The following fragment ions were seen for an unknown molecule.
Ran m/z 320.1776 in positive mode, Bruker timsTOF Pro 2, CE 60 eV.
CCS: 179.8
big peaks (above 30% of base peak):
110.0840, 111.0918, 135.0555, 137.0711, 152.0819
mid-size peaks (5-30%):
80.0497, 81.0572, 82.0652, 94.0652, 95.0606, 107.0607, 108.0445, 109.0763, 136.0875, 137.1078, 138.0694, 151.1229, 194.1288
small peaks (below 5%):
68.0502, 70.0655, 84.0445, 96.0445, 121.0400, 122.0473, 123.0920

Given [M+H]+, one obtains M = 320.1776 - 1.0073 = 319.1703 Da.
10 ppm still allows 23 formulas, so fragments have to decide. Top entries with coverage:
C10H22FN9S +0.1 ppm, 100%
C17H22FN3O2 +2.3 ppm, 100%
C17H25N3OS -4.7 ppm, 100%
C12H23ClFN7 +4.9 ppm, 100%
C12H20F3N7 -9.1 ppm, 100%
Coverage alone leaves C17H22FN3O2 and C12H20F3N7 tied. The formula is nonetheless C17H22FN3O2 (+2.3 ppm, RDBE 8).
Reading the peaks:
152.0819 C7H10N3O+, loss of C10H13FO
137.0711 C7H9N2O+, loss of C10H14FNO
136.0875 C7H10N3+, loss of C10H13FO2
135.0555 C7H7N2O+, loss of C10H16FNO
111.0918 C6H11N2+, loss of C11H12FNO2
110.0840 C6H10N2+, loss of C11H13FNO2
109.0763 C6H9N2+, loss of C11H14FNO2
108.0445 C6H6NO+, loss of C11H17FN2O
80.0497 C5H6N+, loss of C12H17FN2O2
Suggested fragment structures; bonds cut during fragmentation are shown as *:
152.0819 *NC(=O)c1c(C)nn(C)c1C
137.0711 *C(=O)c1c(C)nn(C)c1C
135.0555 *C(=O)c1c(C)nn(C)c1C
111.0918 *c1c(C)nn(C)c1C
Which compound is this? N-[2-(2-fluorophenoxy)butyl]-1,3,5-trimethyl-1H-pyrazole-4-carboxamide, C17H22FN3O2, SMILES CCC(CNC(=O)c1c(C)nn(C)c1C)Oc1ccccc1F.
FYI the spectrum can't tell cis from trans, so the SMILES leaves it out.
